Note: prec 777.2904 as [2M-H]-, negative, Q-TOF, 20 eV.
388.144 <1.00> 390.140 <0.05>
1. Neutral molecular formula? C20H24ClN3O3
